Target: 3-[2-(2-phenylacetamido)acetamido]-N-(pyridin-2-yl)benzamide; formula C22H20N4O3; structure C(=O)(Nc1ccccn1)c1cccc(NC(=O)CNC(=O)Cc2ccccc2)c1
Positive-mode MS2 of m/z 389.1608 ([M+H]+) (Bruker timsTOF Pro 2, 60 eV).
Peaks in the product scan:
Large (>30%) at m/z 78.034 [C5H4N+]	91.055 [C7H7+]	92.050 [C6H6N+]	120.045 [C7H6NO+]	182.097.
Medium (5-30%) at m/z 132.045 [C8H6NO+]	177.066 [C9H9N2O2+]	196.087 [C12H10N3+].
CCS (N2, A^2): 190.0
